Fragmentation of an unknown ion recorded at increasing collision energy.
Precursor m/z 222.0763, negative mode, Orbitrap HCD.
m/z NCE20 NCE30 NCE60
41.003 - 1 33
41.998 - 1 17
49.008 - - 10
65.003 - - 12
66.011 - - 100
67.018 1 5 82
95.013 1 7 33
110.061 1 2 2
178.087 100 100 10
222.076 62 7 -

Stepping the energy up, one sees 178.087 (C10H12NO2-) lose its lead to 66.011 (C4H2O-).
Question: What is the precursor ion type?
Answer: [M-H]-
Question: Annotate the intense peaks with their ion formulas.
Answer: 178.087 C10H12NO2-, 95.013 C5H3O2-, 67.018 C4H3O-, 66.011 C4H2O-, 65.003 C4HO-, 41.998 CNO-, 41.003 C2HO-
Question: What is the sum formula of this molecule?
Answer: C11H13NO4
Question: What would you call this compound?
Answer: 1-(furan-2-carbonyl)piperidine-2-carboxylic acid
Question: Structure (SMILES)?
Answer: c1coc(C(=O)N2CCCCC2C(=O)O)c1
